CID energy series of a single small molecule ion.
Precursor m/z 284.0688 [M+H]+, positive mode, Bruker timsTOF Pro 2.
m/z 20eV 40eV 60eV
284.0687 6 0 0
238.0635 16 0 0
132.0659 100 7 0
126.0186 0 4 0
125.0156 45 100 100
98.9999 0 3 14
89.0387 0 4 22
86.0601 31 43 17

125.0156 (C7H6Cl+) becomes the base peak at high energy, while 132.0659 (C5H10NO3+) holds that role at low energy.
Q: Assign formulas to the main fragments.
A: 238.0635 C12H13ClNO2+; 132.0659 C5H10NO3+; 125.0156 C7H6Cl+; 89.0387 C7H5+; 86.0601 C4H8NO+
Q: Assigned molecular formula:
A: C13H14ClNO4
Q: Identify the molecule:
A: 4-[2-(3-chlorophenyl)acetyl]morpholine-3-carboxylic acid
Q: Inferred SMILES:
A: O=C(O)C1COCCN1C(=O)Cc1cccc(Cl)c1
